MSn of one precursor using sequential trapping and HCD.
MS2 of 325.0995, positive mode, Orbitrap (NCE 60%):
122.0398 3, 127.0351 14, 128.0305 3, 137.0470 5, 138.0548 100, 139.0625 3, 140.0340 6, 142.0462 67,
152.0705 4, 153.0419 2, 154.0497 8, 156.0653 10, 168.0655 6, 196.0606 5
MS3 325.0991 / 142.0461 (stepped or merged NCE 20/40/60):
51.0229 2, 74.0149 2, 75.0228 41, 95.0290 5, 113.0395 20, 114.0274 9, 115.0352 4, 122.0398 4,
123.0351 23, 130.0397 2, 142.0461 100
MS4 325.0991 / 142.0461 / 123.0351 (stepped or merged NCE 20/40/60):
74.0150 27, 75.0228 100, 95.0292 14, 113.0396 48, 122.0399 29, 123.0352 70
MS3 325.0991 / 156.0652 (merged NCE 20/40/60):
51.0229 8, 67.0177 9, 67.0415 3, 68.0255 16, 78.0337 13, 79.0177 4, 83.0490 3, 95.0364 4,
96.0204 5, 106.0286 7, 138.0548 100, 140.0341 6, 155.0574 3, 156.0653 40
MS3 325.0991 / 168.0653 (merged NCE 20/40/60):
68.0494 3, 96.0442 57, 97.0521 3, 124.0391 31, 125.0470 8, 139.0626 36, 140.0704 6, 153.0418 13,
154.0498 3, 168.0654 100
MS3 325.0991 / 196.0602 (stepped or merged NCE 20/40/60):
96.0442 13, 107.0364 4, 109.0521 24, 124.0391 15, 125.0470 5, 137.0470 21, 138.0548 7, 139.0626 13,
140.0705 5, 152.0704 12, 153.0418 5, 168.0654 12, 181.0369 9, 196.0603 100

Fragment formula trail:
C15H15F2N2O4+, minus C8H9NO4 gives C7H6F2N+
C15H15F2N2O4+, minus C8H5F2NO gives C7H10NO3+
C15H15F2N2O4+, minus C7H5F2NO gives C8H10NO3+
C15H15F2N2O4+, minus C6H5F2N gives C9H10NO4+
{"adduct": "[M+H]+", "formula": "C15H14F2N2O4", "smiles": "COc1cn(CC(=O)Nc2ccc(F)cc2F)c(CO)cc1=O"}
